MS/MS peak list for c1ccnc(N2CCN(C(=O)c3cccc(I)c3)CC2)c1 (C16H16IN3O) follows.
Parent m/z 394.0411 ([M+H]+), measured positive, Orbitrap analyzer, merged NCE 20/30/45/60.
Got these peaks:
above 30% of base peak | 230.9308 [C7H4IO+]; 394.0406 [C16H17IN3O+]
5-30% | 94.0413; 121.0760 [C7H9N2+]; 162.1026 [C9H12N3+]; 220.9458; 273.9725 [C9H9INO+]
below 5% | 76.0308 [C6H4+]
